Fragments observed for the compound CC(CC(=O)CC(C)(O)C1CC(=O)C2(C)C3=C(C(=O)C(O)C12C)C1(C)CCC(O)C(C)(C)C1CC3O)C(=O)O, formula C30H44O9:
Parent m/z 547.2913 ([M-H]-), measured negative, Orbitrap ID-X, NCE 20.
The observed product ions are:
dominant [>30%]: 129.0550 [C6H9O3-] | intermediate [5-30%]: 417.2275 [C24H33O6-] / 529.2800 [C30H41O8-] | minor [<5%]: 399.2171 [C24H31O5-]
